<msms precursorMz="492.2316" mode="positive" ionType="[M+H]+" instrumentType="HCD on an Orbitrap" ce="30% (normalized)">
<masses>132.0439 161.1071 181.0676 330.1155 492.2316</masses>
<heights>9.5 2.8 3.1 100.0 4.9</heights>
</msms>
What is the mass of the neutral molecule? 491.2243. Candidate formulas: C28H33N3O3S (+0.1 ppm), C20H32ClF6N5 (-1.5 ppm), C25H40ClF2NS2 (-3.2 ppm), C33H30FNO2 (-3.5 ppm), C24H32F2N5O2P (-3.8 ppm); 107 CHNOPSFCl formulas within 5 ppm. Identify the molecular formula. C28H33N3O3S. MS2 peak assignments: 330.1155 C18H20NO3S+; 181.0676 C10H13OS+; 132.0439 C8H6NO+. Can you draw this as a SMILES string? CC(C)(C)c1ccc(S(=O)(=O)NCc2ccc(C(=O)N3CCN(c4ccccc4)CC3)cc2)cc1.
